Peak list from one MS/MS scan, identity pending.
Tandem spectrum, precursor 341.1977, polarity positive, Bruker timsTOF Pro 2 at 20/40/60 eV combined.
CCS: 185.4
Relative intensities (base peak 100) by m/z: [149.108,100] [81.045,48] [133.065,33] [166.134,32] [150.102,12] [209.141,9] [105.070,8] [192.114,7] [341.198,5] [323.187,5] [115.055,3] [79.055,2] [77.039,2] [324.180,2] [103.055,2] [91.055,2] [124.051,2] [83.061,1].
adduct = [M+H]+
neutral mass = 340.1899
precursor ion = C19H25N4O2+
fragments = 209.141 C10H17N4O+, 192.114 C10H14N3O+, 166.134 C9H16N3+, 150.102 C8H12N3+, 149.108 C9H13N2+, 133.065 C9H9O+, 105.070 C8H9+, 81.045 C4H5N2+
diagnostic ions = 77.039 = phenyl
formula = C19H24N4O2
rdbe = 10
groups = alcohol, urea, benzene ring, pyrazole
smiles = O=C(NCc1ccn(C2CCCC2)n1)NC1c2ccccc2CC1O
